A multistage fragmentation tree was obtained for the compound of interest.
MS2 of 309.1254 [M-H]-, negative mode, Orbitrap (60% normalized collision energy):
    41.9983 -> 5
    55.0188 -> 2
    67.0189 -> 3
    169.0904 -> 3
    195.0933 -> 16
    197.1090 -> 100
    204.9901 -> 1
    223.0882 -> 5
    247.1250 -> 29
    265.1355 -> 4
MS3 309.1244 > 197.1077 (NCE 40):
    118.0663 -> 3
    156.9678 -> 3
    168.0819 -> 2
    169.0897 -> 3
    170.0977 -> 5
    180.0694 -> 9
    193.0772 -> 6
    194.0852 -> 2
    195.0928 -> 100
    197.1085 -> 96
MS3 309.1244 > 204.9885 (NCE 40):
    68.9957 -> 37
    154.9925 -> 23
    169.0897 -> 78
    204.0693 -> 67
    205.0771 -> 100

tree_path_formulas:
C18H17N2O3- -(C5H4O3)-> C13H13N2-
Formula	C18H18N2O3
Smiles	c1cc(Cc2ccccn2)cc(NC(=O)C2(C(=O)O)CC2)c1C
